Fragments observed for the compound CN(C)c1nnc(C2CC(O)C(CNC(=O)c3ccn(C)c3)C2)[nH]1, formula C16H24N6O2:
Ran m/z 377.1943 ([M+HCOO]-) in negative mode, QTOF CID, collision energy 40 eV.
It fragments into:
#mz I(rel)
205.1095 100
313.1784 85
331.1885 62
189.1141 45
123.0558 43
207.1254 34
177.1148 32
298.1551 7
175.0985 6
297.1443 4
174.0891 4
163.0992 4
